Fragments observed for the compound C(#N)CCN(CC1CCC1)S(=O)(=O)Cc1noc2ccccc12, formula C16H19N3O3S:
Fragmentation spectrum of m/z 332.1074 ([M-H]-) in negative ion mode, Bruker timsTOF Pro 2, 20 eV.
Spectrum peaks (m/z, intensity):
118.0293 : 0.05 = C7H4NO-
130.0303 : 0.58 = C8H4NO-
187.0891 : 0.16
187.1088 : 0.05
201.0700 : 1.00 = C8H13N2O2S-
215.1192 : 0.31
215.1268 : 0.11
215.1302 : 0.05
Collision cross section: 172.9
